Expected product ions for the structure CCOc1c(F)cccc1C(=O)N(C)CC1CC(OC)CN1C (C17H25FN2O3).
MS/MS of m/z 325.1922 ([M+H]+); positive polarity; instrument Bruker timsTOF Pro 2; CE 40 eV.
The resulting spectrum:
above 30% of base peak:
96.0814	128.1077	139.0198	139.0563
5-30%:
81.0579	94.0659	149.0408	167.0513
Collision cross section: 172.3
